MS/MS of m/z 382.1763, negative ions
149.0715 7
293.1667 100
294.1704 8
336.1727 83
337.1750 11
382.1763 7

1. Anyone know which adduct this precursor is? [M+HCOO]-
2. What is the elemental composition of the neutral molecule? C20H23N3O2
3. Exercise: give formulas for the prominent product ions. 336.1727 C20H22N3O2-, 293.1667 C19H21N2O-, 149.0715 C8H9N2O-
4. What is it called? 2-[({[1-(2-methylphenyl)cyclopropyl]methyl}carbamoyl)amino]-2-phenylacetamide
5. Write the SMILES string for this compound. c1cccc(C2(CNC(=O)NC(C(N)=O)c3ccccc3)CC2)c1C
6. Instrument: Bruker timsTOF Pro 2
7. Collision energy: 20 eV
8. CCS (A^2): 195.9
